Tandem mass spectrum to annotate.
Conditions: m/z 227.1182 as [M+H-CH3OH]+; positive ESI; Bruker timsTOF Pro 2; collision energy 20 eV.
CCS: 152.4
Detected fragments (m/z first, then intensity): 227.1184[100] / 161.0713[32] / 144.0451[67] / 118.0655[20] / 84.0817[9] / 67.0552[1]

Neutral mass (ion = [M+H-CH3OH]+): 227.1182 + 31.0189 = 258.1371 Da.
10 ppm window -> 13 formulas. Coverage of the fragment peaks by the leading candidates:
C7H20ClFN6O +0.1 ppm, 92%
C6H20FN6O2P +0.8 ppm, 92%
C15H18N2O2 +1.2 ppm, 92%
C12H19FN2O3 -3.2 ppm, 15%
C8H15FN8O +7.2 ppm, 15%
Parsimony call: C15H18N2O2 (+1.2 ppm, RDBE 8) beats C7H20ClFN6O, which covers the fragments equally but needs more heteroatom kinds.
Working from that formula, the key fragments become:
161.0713 C9H9N2O+, loss of C5H6
144.0451 C9H6NO+, loss of C5H9N
118.0655 C8H8N+, loss of C6H7NO
84.0817 C5H10N+, loss of C9H5NO
Interpreted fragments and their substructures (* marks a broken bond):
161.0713 *NC(=O)c1cc2ccccc2[nH]1
144.0451 *C(=O)c1cc2ccccc2[nH]1
118.0655 *c1cc2ccccc2[nH]1
84.0817 *NC1CCCC1*
Everything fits COC1CCCC1NC(=O)c1cc2ccccc2[nH]1, a C15H18N2O2 molecule.
